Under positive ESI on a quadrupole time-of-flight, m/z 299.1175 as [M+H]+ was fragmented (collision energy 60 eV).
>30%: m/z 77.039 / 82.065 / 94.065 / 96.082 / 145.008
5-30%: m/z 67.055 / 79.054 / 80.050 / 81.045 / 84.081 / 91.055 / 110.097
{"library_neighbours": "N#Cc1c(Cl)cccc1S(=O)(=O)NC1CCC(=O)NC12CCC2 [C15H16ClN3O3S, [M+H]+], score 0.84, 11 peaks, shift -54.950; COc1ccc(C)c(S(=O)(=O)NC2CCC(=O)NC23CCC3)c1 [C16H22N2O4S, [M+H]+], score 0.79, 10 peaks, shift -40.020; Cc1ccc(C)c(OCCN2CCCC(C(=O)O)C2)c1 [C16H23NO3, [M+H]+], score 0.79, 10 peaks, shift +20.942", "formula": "C12H18N4O3S", "precursor_ion": "C12H19N4O3S+", "smiles": "Cn1cc(S(=O)(=O)NC2CCC(=O)NC23CCC3)cn1"}
